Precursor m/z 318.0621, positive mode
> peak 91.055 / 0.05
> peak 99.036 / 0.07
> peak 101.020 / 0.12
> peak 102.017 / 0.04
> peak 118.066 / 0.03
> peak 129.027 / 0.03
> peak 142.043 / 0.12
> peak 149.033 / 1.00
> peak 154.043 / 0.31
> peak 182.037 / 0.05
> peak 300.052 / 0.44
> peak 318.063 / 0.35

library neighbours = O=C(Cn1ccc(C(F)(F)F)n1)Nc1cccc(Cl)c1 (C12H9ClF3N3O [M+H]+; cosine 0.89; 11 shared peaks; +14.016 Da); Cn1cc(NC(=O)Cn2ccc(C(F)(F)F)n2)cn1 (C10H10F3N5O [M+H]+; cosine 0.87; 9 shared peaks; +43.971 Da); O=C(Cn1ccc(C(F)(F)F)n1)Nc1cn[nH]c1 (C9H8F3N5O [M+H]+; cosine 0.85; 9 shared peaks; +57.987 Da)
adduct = [M+H]+
neutral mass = 317.0543
candidate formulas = C8H9ClFN9O2 (-1.1 ppm), C9H12F4N3O3P (-1.3 ppm), C13H11ClF3N3O (+1.7 ppm), C9H12FN7OS2 (+6.1 ppm); 65 CHNOPSFCl formulas within 10 ppm
formula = C13H11ClF3N3O
fragments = 300.052 C13H10ClF3N3+; 182.037 C9H9ClNO+; 149.033 C5H4F3N2+; 99.036 C4H4FN2+
rdbe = 8
smiles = C(F)(F)(F)c1ccn(CC(=O)Nc2ccc(C)cc2Cl)n1
instrument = Bruker timsTOF Pro 2
collision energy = stepped 20/40/60 eV
ccs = 166.7
